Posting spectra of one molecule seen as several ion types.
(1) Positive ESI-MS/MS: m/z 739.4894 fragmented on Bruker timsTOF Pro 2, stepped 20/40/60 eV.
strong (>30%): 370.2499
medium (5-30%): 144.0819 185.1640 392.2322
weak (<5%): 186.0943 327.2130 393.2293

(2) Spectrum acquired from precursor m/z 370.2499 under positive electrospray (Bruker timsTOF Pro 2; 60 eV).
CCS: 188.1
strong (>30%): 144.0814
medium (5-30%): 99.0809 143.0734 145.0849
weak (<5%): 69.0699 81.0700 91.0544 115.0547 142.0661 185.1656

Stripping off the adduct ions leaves 369.2411 from 739.4894 as [2M+H]+; 369.2426 from 370.2499 as [M+H]+.
Question: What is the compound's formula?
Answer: C22H31N3O2
Question: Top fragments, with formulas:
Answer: from the [2M+H]+ precursor, 370.2499 C22H32N3O2+; 185.1640 C10H21N2O+; 144.0819 C10H10N+
Question: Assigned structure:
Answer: Cc1ccc2[nH]cc(CCC(=O)N3CCN(CC4CCOCC4)CC3)c2c1
